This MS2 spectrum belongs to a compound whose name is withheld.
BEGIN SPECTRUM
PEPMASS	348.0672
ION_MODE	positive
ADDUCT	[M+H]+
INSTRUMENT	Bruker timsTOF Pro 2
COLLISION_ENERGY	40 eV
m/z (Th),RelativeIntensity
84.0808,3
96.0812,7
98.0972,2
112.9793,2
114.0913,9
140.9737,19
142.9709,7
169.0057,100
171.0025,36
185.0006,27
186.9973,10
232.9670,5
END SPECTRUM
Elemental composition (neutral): C14H18ClNO5S
Can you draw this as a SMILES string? C1C(CO)C(C)CN1S(=O)(=O)c1cc2c(cc1Cl)OCCO2
